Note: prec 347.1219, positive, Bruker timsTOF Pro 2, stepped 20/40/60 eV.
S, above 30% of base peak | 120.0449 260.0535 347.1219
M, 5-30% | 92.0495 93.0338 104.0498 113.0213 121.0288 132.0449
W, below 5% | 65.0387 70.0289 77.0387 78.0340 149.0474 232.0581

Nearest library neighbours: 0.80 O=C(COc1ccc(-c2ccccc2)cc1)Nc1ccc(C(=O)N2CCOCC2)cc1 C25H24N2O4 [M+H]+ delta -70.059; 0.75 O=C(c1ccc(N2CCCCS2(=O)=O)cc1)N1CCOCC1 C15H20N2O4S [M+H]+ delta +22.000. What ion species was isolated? [M+H]+. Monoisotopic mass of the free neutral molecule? 346.1140. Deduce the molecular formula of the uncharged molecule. C15H17F3N2O4. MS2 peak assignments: 260.0535 C11H9F3NO3+, 132.0449 C8H6NO+, 120.0449 C7H6NO+, 113.0213 C3H4F3O+, 104.0498 C7H6N+, 92.0495 C6H6N+, 78.0340 C5H4N+, 77.0387 C6H5+. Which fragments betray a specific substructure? 77.0387 = phenyl. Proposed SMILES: FC(F)(F)COCC(=O)Nc1ccc(C(=O)N2CCOCC2)cc1.
